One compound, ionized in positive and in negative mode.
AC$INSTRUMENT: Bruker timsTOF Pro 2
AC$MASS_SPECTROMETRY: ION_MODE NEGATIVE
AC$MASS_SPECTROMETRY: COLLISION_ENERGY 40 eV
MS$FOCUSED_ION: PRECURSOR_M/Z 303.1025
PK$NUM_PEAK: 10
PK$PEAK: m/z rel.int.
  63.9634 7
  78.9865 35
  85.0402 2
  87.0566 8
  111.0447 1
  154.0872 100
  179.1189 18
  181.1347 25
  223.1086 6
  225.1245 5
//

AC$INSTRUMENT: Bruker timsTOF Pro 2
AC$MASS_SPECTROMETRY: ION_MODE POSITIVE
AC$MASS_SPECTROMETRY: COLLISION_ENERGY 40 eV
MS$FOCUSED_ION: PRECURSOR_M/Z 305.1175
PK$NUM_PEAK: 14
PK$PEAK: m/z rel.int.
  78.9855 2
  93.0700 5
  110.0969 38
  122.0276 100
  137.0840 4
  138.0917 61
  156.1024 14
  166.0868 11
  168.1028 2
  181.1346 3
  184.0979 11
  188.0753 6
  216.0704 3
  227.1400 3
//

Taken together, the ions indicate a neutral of 304.1098 from 303.1025 as [M-H]-; 304.1102 from 305.1175 as [M+H]+.
{"formula": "C12H20N2O5S", "fragments": "from the [M-H]- precursor, 181.1347 C10H17N2O-, 179.1189 C10H15N2O-, 154.0872 C8H12NO2-, 87.0566 C3H7N2O-, 78.9865 CH3O2S-", "smiles": "CN(CC(=O)N1CC2CCCC2(C(=O)O)C1)S(C)(=O)=O"}
